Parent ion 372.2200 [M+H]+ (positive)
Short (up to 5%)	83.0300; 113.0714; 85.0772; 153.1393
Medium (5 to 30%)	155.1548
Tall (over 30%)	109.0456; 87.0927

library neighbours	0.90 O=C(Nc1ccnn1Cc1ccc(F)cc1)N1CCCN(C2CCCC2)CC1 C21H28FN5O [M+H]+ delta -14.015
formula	C20H26FN5O
fragments	155.1548 C9H19N2+; 109.0456 C7H6F+; 87.0927 C4H11N2+
smiles	O=C(Nc1ccnn1Cc1ccccc1F)N1CCN(C2CCCC2)CC1
name	4-cyclopentyl-N-{1-[(2-fluorophenyl)methyl]-1H-pyrazol-5-yl}piperazine-1-carboxamide
instrument	Bruker timsTOF Pro 2
collision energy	60 eV
ccs	187.3
